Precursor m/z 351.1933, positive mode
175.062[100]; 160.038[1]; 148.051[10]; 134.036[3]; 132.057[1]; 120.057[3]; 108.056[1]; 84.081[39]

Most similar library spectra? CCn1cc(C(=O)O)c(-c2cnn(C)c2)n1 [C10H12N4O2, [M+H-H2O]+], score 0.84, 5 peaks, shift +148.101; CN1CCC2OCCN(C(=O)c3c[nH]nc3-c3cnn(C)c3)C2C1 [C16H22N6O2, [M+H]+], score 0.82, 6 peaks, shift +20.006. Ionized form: [M+H]+. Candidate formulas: C19H22N6O (+1.5 ppm), C16H28F2N2O2S (+5.9 ppm), C11H23FN8O4 (+9.7 ppm); 43 CHNOPSFCl formulas within 10 ppm. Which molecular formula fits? C19H22N6O. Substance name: 1-{1'-methyl-1H,1'H-[3,4'-bipyrazole]-4-carbonyl}-N-phenylpiperidin-3-amine. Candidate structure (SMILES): Cn1cc(-c2n[nH]cc2C(=O)N2CCCC(Nc3ccccc3)C2)cn1. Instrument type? Bruker timsTOF Pro 2. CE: 40 eV. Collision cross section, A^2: 183.2.
